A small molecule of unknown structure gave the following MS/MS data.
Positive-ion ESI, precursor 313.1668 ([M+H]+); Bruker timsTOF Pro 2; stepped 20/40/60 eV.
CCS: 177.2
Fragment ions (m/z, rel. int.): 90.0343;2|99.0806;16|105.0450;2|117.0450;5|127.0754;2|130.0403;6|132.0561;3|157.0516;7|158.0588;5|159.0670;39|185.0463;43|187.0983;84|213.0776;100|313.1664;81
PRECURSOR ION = C17H21N4O2+
FRAGMENTS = 213.0776 C11H9N4O+, 187.0983 C10H11N4+, 185.0463 C9H5N4O+, 159.0670 C8H7N4+, 99.0806 C6H11O+
FORMULA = C17H20N4O2
GROUPS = amide; nitrile; benzene ring; imidazole
SMILES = CCn1c(NC(=O)C2CCCOC2C)nc2cc(C#N)ccc21
